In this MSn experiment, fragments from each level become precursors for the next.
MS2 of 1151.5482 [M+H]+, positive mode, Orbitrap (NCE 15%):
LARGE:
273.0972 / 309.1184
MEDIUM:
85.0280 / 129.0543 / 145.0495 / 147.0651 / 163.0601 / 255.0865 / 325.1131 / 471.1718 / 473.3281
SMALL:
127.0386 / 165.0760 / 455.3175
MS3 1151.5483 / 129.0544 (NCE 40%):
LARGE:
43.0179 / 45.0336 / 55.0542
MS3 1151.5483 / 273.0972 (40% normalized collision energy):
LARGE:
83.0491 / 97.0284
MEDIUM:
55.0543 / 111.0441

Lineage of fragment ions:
C54H87O26+, minus C48H78O23 gives C6H9O3+
C54H87O26+, minus C42H70O19 gives C12H17O7+
Composition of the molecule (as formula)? C54H86O26
Ontology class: Terpene glycosides
Structure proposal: CC1OC(OC2C(CO)OC(OCC3OC(OC(=O)C45CCC6(C)C(=CCC7C8(C)CC(O)C(O)C(C)(C(=O)O)C8CCC76C)C4CC(C)(C)CC5O)C(OC4OC(CO)C(O)C(O)C4O)C(O)C3O)C(O)C2O)C(O)C(O)C1O
